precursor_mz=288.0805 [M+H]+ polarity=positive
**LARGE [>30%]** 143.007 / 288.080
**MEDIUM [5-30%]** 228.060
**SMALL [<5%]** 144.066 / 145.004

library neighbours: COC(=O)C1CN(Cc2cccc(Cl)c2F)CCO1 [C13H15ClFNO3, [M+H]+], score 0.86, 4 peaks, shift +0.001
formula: C13H15ClFNO3
fragments: 228.060 C11H12ClFNO+; 144.066 C6H10NO3+; 143.007 C7H5ClF+
rdbe: 6
groups: ester, methoxy, tertiary amine, benzene ring, morpholine, aryl fluoride, aryl chloride
smiles: COC(=O)C1CN(Cc2ccc(Cl)cc2F)CCO1
instrument: Bruker timsTOF Pro 2
collision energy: 20 eV
ccs: 163.4
